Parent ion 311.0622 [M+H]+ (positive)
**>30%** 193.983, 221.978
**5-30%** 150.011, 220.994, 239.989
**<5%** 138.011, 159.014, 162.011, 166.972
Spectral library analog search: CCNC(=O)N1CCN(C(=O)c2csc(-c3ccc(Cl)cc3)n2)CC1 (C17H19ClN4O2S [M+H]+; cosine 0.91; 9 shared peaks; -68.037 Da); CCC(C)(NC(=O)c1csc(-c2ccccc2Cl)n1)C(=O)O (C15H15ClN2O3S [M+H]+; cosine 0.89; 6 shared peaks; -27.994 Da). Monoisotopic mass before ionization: 310.0543. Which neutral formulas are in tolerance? C14H15ClN2O2S (+2.1 ppm), C7H14F3N2O6P (+2.5 ppm), C15H7F5N2 (+6.4 ppm), C7H11F5N4O2S (+8.5 ppm); 84 CHNOPSFCl formulas within 10 ppm. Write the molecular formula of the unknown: C14H15ClN2O2S. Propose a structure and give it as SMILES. CCC(CO)NC(=O)c1csc(-c2ccc(Cl)cc2)n1. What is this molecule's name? 2-(4-chlorophenyl)-N-(1-hydroxybutan-2-yl)-1,3-thiazole-4-carboxamide. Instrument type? Bruker timsTOF Pro 2. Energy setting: 40 eV. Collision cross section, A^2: 172.3.
